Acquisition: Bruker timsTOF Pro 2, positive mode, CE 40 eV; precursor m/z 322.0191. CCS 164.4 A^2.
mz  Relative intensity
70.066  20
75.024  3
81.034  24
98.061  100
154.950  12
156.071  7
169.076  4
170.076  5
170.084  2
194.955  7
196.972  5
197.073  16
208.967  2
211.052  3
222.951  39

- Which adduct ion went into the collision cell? [M+H]+
- Formula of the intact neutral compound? C13H12BrN3O2
- Rings/DBs: 9
- Assigned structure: NC(=O)C1CCC1c1nc(-c2ccc(Br)cc2)no1
